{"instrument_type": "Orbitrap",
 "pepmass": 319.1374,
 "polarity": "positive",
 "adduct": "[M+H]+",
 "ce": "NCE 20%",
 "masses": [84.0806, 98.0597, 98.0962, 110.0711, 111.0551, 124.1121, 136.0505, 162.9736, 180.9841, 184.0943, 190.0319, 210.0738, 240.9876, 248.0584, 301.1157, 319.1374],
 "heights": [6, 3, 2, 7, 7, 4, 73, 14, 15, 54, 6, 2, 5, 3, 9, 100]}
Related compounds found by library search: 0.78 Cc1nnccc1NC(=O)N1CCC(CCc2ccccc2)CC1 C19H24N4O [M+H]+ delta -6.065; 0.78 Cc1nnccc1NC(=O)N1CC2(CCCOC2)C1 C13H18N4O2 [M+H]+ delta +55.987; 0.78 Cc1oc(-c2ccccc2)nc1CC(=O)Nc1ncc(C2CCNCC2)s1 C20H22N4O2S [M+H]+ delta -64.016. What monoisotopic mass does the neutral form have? 318.1304. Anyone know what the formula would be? C13H17F3N4O2. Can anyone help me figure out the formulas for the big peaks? 184.0943 C7H13F3NO+; 136.0505 C6H6N3O+; 111.0551 C5H7N2O+; 110.0711 C5H8N3+; 84.0806 C5H10N+. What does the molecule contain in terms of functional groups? alcohol, urea, pyrimidine, trifluoromethyl. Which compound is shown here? 4-hydroxy-N-(2-methylpyrimidin-4-yl)-4-(trifluoromethyl)azepane-1-carboxamide. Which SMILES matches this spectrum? N1(C(=O)Nc2ccnc(C)n2)CCCC(O)(C(F)(F)F)CC1.
